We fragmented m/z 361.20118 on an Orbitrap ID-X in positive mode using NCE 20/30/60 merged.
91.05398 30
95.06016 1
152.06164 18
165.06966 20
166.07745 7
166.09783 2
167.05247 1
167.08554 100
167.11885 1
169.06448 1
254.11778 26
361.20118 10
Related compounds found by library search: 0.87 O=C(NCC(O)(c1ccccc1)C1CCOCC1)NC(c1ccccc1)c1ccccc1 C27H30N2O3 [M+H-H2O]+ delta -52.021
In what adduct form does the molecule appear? [M+H]+
Which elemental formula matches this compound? C22H24N4O
Assign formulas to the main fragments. 167.08554 C13H11+; 166.07745 C13H10+; 165.06966 C13H9+; 91.05398 C7H7+
Propose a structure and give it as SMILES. O=C(NCCc1cnc[nH]1)C1CN(C(c2ccccc2)c2ccccc2)C1
